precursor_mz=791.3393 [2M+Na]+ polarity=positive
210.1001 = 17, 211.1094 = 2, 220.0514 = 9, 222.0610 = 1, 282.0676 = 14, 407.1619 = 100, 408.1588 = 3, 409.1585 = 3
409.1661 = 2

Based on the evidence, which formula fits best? C19H24N6OS
Assign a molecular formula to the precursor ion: C38H48N12NaO2S2+
Peak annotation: 282.0676 C13H13N3NaOS+, 220.0514 C8H11N3NaOS+, 210.1001 C11H13N3Na+
SMILES: Cc1ccc(C)c(-n2c(C)nnc2SCC(=O)NCCCn2cccn2)c1
Instrument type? Bruker timsTOF Pro 2
Collision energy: 60 eV
CCS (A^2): 282.6
